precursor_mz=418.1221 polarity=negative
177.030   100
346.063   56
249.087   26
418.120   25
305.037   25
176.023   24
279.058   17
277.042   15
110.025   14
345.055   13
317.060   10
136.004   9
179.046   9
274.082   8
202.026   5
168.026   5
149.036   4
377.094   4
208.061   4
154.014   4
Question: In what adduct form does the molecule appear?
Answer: [M-H]-
Question: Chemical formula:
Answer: C20H19F2N3O5
Question: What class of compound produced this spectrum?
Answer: Organoheterocyclic compounds > Pyridines and derivatives > Pyridinecarboxylic acids and derivatives
Question: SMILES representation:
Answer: CC1CCOC2Cn3cc(C(=O)NCc4ccc(F)cc4F)c(=O)c(O)c3C(=O)N12
Question: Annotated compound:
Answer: Dolutegravir
Question: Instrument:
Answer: Orbitrap ID-X
Question: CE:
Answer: NCE 45%
